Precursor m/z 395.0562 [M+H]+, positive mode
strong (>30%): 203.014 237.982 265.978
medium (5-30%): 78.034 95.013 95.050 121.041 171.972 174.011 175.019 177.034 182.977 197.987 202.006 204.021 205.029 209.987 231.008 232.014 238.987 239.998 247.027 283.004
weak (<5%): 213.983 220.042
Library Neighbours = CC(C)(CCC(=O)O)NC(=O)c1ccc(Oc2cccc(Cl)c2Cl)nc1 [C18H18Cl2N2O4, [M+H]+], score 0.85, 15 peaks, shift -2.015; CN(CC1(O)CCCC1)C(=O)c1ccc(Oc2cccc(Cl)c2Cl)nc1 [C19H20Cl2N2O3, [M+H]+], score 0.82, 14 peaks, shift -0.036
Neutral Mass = 394.0487
Formula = C18H16Cl2N2O4
Fragments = 283.004 C12H9Cl2N2O2+; 265.978 C12H6Cl2NO2+; 237.982 C11H6Cl2NO+; 204.021 C11H7ClNO+; 202.006 C11H5ClNO+
Smiles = O=C(NC1CCC(C(=O)O)C1)c1ccc(Oc2cccc(Cl)c2Cl)nc1
Instrument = Bruker timsTOF Pro 2
Collision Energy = 60 eV
Ccs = 194.4
